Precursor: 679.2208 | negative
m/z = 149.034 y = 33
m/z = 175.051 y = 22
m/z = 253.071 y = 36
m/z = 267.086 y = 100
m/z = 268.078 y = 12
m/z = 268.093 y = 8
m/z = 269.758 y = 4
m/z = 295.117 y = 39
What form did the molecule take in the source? [2M-H]-
What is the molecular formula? C15H15F3N4O2
Sum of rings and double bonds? 9
Can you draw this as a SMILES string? CC(C)c1nc(C=Cc2cc(C(F)(F)F)nn2C)ncc1C(=O)O
Instrument: Bruker timsTOF Pro 2
Collision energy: 60 eV
Collision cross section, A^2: 261.3
